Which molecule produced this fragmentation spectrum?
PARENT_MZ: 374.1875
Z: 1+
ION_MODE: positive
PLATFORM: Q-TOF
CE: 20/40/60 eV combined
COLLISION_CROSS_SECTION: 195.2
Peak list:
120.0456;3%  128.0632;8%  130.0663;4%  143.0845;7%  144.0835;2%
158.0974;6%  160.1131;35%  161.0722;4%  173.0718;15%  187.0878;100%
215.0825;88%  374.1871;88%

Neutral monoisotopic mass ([M+H]+): 374.1875 - 1.0073 = 373.1802 Da
Elemental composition C23H23N3O2 (+3.2 ppm, RDBE 14), picked from 67 formulas within 10 ppm.
Assigned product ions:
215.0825 C12H11N2O2+, loss of C11H13N
187.0878 C11H11N2O+, loss of C12H13NO
173.0718 C10H9N2O+, loss of C13H15NO
160.1131 C11H14N+, loss of C12H10N2O2
158.0974 C11H12N+, loss of C12H12N2O2
143.0845 C11H11+, loss of C12H13N3O2
128.0632 C10H8+, loss of C13H16N3O2
Everything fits O=C(CCCc1nc2ccccc2c(=O)[nH]1)N1Cc2ccccc2C2(CC2)C1, a C23H23N3O2 molecule.
